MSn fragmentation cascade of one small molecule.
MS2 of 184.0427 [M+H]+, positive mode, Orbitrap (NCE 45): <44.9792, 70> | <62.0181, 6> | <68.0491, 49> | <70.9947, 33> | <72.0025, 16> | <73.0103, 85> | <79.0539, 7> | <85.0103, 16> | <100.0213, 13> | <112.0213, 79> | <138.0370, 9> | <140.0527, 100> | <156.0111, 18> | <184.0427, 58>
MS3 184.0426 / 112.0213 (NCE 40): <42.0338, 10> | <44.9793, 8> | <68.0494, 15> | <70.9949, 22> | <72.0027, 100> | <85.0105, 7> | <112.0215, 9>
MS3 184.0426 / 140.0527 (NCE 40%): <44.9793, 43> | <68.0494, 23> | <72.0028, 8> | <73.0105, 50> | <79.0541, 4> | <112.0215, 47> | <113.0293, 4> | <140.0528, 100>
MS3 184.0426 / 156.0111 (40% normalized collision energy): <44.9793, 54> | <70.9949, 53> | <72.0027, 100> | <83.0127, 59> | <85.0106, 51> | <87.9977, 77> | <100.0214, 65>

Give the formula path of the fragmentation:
C8H10NO2S+, minus C3H4O2 gives C5H6NS+
C8H10NO2S+, minus CO2 gives C7H10NS+
C8H10NO2S+, minus C2H4 gives C6H6NO2S+
What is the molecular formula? C8H9NO2S. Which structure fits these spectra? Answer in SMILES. Cc1nc(C2CC2)sc1C(=O)O. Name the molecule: 2-cyclopropyl-4-methyl-1,3-thiazole-5-carboxylic acid.
